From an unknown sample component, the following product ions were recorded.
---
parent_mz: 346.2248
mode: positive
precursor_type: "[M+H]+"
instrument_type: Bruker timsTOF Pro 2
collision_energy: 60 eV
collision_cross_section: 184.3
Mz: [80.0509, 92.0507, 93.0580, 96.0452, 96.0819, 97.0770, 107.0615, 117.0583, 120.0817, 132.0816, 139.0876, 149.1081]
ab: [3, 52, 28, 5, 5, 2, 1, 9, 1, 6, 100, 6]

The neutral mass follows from [M+H]+ as 346.2248 - 1.0073 = 345.2175 Da.
Mass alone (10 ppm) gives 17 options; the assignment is C18H27N5O2, error +3.0 ppm, RDBE 8.
The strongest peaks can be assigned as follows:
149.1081 C9H13N2+, loss of C9H15N3O2
139.0876 C7H11N2O+, loss of C11H17N3O
132.0816 C9H10N+, loss of C9H18N4O2
117.0583 C8H7N+, loss of C10H21N4O2
96.0819 C6H10N+, loss of C12H18N4O2
93.0580 C6H7N+, loss of C12H21N4O2
92.0507 C6H6N+, loss of C12H22N4O2
Matched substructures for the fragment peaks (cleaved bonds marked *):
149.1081 *N(Cc1ccccn1)C1CC1
96.0819 *CN1CCC(*)CC1
93.0580 *Cc1ccccn1
92.0507 *Cc1ccccn1
Result: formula C18H27N5O2, SMILES CNC(=O)CN1CCC(NC(=O)N(Cc2ccccn2)C2CC2)CC1
